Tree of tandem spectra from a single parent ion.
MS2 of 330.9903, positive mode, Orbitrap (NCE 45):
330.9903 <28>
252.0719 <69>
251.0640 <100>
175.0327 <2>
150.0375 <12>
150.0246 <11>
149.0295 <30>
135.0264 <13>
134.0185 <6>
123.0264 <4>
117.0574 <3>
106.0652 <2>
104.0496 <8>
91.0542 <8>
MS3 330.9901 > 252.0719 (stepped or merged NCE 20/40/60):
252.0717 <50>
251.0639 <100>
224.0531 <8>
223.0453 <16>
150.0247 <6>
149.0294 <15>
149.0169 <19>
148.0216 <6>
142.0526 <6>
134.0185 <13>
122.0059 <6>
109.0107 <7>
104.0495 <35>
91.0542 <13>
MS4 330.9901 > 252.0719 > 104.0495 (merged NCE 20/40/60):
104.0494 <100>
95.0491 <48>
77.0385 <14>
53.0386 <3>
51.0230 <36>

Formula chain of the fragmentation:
C15H12BrN2S+ -(Br)-> C15H12N2S+
Adduct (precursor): [M+H]+
What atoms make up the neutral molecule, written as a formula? C15H11BrN2S
Give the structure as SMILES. Brc1ccc(Nc2nc(-c3ccccc3)cs2)cc1
